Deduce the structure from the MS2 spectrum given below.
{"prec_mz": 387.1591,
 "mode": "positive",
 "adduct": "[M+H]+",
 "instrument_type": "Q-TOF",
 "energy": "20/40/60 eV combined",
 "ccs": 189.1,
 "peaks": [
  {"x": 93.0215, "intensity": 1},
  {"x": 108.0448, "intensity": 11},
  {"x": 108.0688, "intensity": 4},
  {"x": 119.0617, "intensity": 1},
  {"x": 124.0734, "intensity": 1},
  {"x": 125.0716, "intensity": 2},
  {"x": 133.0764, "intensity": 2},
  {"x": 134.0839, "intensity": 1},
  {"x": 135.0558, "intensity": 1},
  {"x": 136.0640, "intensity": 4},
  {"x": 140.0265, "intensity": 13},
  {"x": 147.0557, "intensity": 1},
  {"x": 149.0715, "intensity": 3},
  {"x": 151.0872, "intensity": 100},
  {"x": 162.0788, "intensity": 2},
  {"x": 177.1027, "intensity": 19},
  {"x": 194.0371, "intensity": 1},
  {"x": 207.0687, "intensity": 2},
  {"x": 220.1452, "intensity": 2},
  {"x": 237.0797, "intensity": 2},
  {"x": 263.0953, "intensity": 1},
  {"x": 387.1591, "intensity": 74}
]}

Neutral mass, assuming [M+H]+: 387.1591 - 1.0073 = 386.1518 Da.
A 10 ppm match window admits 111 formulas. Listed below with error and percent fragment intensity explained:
C13H23ClN10S +0.5 ppm, 100%
C15H20F2N6O4 +1.1 ppm, 100%
C18H22N6O2S -1.7 ppm, 100%
C20H23ClN4O2 +2.3 ppm, 100%
C19H23N4O3P +2.7 ppm, 100%
Coverage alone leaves C20H23ClN4O2 and C13H23ClN10S tied. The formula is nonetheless C20H23ClN4O2 (+2.3 ppm, RDBE 11).
Interpretation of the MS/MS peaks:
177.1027 C10H13N2O+, loss of C10H11ClN2O
151.0872 C8H11N2O+, loss of C12H13ClN2O
140.0265 C7H7ClN+, loss of C13H17N3O2
108.0688 C6H8N2+, loss of C14H16ClN2O2
108.0448 C6H6NO+, loss of C14H18ClN3O
Formula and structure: C20H23ClN4O2; COc1ccnc(N2CCN(C3CCN(c4ccccc4Cl)C3=O)CC2)c1
